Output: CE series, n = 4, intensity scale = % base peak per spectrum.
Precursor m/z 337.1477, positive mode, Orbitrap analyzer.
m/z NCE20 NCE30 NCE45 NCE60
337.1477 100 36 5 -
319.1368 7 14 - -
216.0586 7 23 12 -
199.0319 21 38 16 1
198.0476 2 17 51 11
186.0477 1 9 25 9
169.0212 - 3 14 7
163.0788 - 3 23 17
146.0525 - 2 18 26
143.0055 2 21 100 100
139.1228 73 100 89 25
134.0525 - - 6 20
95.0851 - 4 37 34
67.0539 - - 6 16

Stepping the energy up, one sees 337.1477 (C18H23ClFN2O+) lose its lead to 143.0055 (C7H5ClF+).
Q: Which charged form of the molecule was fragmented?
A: [M+H]+
Q: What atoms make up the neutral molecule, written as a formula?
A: C18H22ClFN2O
Q: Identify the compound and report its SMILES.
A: CC1(C#N)CCC(NC2CCOC2c2ccc(Cl)c(F)c2)CC1
